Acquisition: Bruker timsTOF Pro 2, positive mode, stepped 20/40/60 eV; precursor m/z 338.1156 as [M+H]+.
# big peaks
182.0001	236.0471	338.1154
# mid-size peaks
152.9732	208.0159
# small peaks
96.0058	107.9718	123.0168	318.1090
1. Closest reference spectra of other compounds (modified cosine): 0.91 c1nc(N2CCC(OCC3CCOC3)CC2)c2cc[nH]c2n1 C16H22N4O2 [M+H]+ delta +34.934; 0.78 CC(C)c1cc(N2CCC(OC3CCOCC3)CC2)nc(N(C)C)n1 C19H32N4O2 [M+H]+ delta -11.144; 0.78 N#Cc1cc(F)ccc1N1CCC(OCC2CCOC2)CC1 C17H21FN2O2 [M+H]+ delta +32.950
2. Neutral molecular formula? C13H18F3N3O2S
3. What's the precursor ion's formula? C13H19F3N3O2S+
4. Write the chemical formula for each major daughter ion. 236.0471 C8H9F3N3S+, 208.0159 C6H5F3N3S+, 182.0001 C4H3F3N3S+, 152.9732 C3F3N2S+
5. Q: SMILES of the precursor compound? FC(F)(F)c1nnc(N2CCC(OCC3CCOC3)CC2)s1
